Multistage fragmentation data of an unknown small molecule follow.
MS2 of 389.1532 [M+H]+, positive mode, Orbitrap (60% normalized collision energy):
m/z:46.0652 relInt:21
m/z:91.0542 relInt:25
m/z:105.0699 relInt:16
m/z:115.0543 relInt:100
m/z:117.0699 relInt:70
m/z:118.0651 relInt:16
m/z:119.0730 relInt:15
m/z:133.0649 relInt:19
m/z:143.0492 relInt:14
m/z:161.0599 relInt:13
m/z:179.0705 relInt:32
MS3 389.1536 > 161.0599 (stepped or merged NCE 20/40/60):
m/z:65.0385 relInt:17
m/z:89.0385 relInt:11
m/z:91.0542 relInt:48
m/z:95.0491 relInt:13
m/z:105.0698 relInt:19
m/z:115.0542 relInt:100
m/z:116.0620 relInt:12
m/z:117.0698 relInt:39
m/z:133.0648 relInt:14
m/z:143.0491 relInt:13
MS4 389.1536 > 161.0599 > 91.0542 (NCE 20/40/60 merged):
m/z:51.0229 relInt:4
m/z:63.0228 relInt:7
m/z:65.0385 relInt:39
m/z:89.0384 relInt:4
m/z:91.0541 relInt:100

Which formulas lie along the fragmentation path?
C20H25N2O4S+ -(C10H16N2O2S)-> C10H9O2+ -(C3H2O2)-> C7H7+
Neutral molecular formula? C20H24N2O4S
Structure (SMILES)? CN(C)C(CNS(=O)(=O)c1cc(C(=O)O)cc2c1CCC2)c1ccccc1
